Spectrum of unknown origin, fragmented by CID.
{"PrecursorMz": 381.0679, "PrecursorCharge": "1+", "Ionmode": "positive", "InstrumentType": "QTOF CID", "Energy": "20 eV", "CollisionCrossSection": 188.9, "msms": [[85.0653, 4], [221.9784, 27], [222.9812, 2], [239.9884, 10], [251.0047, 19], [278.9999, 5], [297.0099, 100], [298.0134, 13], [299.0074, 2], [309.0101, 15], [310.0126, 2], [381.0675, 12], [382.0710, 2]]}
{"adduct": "[M+H]+", "formula": "C17H17ClN2O4S", "smiles": "O=C(O)CN(C(=O)c1csc(-c2ccc(Cl)cc2)n1)C1CCOCC1"}
